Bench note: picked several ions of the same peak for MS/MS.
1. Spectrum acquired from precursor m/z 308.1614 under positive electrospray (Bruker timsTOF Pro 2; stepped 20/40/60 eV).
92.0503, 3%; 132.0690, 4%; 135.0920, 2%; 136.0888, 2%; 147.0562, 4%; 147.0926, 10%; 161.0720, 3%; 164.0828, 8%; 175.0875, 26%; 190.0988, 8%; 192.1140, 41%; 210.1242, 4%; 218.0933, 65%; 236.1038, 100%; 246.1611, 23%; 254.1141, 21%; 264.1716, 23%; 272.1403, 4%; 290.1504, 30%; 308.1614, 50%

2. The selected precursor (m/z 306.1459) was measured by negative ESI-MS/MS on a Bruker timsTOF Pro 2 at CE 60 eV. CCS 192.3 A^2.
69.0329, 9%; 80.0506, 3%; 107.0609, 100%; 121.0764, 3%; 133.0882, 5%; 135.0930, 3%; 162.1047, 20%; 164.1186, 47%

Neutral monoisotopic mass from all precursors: 307.1541 from 308.1614 as [M+H]+, 307.1532 from 306.1459 as [M-H]-.
Formula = C15H21N3O4
Fragments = from the [M-H]- precursor, 164.1186 C9H14N3-; 162.1047 C9H12N3-; 107.0609 C6H7N2-; 80.0506 C5H6N-; 69.0329 C4H5O-
Name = 2-{1-[(cyclopropylmethoxy)carbonyl]piperidin-4-yl}-4-methyl-1H-imidazole-5-carboxylic acid
Smiles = Cc1nc(C2CCN(C(=O)OCC3CC3)CC2)[nH]c1C(=O)O
